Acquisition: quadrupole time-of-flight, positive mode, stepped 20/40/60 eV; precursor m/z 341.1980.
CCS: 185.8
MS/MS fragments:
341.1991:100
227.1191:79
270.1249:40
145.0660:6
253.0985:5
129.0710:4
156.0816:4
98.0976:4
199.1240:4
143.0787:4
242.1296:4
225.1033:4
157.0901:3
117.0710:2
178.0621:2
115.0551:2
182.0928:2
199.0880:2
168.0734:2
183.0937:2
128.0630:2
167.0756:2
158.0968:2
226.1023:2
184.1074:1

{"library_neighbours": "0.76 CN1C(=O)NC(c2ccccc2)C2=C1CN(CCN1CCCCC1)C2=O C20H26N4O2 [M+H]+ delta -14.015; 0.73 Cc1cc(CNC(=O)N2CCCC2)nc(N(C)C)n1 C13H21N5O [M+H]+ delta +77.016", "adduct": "[M+H]+", "neutral_mass": "340.1899", "formula": "C19H24N4O2", "smiles": "Cc1ccc(C2NC(=O)NC3=C2C(=O)N(CCN2CCCC2)C3)cc1"}
